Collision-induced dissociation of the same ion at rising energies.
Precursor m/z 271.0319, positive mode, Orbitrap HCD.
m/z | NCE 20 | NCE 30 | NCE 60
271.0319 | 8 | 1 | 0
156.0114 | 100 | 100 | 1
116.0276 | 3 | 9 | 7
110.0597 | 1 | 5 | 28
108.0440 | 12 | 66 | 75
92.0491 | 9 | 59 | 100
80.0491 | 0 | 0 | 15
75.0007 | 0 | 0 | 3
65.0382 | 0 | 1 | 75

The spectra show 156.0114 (C6H6NO2S+) as the strongest signal at low energy, with 92.0491 (C6H6N+) taking its place at high energy.
Adduct	[M+H]+
Fragments	156.0114 C6H6NO2S+; 92.0491 C6H6N+
Formula	C9H10N4O2S2
Class	Benzenesulfonamides
Smiles	Cc1nnc(NS(=O)(=O)c2ccc(N)cc2)s1
Name	sulfamethizole
